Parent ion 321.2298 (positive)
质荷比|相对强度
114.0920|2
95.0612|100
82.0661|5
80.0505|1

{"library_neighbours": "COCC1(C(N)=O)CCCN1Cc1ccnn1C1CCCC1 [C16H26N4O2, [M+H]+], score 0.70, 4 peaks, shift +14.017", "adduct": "[M+H]+", "formula": "C17H28N4O2", "fragments": "95.0612 C5H7N2+; 82.0661 C5H8N+", "smiles": "COC1CC(CN2CCCC2)N(C(=O)CCc2cnn(C)c2)C1", "instrument": "Bruker timsTOF Pro 2", "collision_energy": "60 eV"}
